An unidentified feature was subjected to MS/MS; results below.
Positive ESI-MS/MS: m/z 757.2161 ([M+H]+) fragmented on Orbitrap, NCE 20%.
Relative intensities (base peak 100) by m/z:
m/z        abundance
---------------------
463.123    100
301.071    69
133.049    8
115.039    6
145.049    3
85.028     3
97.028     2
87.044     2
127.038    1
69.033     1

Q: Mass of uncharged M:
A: 756.2113
Q: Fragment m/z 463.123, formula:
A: C22H23O11+
Q: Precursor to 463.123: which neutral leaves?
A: C11H18O9
Q: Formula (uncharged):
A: C33H40O20
Q: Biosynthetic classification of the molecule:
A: Shikimates and Phenylpropanoids / Flavonoids / Flavonols
Q: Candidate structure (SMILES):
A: COc1cc(O)c2c(=O)c(OC3OC(CO)C(O)C(O)C3OC3OCC(O)(CO)C3O)c(-c3ccc(OC4OC(CO)C(O)C(O)C4O)cc3)oc2c1
Q: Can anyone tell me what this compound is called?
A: Complanatoside b
Q: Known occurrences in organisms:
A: Astragalus complanatus
